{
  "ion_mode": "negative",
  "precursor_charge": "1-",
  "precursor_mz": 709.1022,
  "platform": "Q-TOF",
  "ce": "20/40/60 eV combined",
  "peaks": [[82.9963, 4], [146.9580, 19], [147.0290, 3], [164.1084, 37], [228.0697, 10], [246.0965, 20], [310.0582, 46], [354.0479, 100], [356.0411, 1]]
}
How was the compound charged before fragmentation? [2M-H]-
Which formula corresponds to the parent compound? C15H17NO5S2
Functional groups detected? carboxylic acid, phenol, aniline nitrogen, sulfonamide, benzene ring, thiophene
SMILES: CC(C)CN(c1cccc(O)c1)S(=O)(=O)c1cc(C(=O)O)cs1
